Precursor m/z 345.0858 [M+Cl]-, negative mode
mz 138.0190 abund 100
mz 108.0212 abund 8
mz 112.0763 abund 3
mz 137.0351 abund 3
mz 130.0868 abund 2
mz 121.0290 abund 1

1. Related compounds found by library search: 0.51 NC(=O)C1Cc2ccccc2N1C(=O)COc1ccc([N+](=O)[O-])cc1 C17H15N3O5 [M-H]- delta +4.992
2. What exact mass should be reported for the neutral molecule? 310.1165
3. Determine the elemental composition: C14H18N2O6
4. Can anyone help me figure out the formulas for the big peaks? 138.0190 C6H4NO3-; 112.0763 C6H10NO-
5. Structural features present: carboxylic acid, amide, nitro, benzene ring
6. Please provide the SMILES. CC(C)(CCC(=O)O)NC(=O)COc1ccc([N+](=O)[O-])cc1
7. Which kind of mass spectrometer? Orbitrap ID-X
8. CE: NCE 60
